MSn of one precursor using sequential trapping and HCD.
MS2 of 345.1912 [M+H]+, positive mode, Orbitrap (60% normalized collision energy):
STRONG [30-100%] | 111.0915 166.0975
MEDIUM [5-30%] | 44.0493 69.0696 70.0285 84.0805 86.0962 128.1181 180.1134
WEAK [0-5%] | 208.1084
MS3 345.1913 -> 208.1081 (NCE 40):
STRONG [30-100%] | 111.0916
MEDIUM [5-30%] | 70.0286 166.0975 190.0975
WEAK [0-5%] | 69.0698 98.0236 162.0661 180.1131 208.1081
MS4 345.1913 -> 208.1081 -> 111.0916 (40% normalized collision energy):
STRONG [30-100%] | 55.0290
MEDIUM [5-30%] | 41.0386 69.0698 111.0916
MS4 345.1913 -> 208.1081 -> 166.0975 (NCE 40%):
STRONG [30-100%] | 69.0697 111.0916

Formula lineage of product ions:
C18H25N4O3+ -(C8H11NO)-> C10H14N3O2+ -(C4H3NO2)-> C6H11N2+
C18H25N4O3+ -(C8H11NO)-> C10H14N3O2+ -(C2H2O)-> C8H12N3O+
Question: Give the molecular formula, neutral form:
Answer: C18H24N4O3
Question: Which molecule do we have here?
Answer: N-(4-ethoxyphenyl)-6-oxo-2-(1-piperidinyl)-3,4,5,6-tetrahydro-4-pyrimidinecarboxamide
Question: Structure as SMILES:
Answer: CCOc1ccc(NC(=O)C2CC(=O)NC(N3CCCCC3)=N2)cc1
